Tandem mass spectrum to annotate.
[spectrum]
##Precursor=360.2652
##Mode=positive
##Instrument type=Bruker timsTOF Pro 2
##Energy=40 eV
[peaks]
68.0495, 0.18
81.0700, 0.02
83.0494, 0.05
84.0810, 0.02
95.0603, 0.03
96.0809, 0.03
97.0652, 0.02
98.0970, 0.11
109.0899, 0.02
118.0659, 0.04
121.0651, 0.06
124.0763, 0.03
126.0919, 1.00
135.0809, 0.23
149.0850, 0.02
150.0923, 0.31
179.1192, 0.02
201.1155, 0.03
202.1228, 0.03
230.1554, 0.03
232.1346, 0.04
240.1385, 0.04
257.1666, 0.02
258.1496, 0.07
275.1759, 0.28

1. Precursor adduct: [M+H]+
2. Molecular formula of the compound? C21H33N3O2
3. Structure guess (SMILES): COc1ccccc1C(CNC(=O)C(C)C1CCNC1)N1CCCCC1
